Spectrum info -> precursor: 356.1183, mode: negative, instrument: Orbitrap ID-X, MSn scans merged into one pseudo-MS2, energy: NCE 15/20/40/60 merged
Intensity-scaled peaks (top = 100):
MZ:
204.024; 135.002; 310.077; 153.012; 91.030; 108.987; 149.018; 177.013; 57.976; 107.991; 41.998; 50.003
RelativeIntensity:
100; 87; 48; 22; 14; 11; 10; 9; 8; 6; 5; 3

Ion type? [M+Cl]-
What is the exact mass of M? 321.1477
Give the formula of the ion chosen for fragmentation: C19H19ClN3O2-
Give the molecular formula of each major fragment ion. 50.003 C3N-, 41.998 CNO-
Seeing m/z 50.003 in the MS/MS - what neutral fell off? C16H19ClN2O2
Indicative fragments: 41.998 = cyanate
MolecularFormula: C19H19N3O2
What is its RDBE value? 12
Functional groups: urea, benzene ring, pyridine, furan
In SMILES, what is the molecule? O=C(NCCc1ccccc1)NCc1ccc(-c2ccco2)nc1
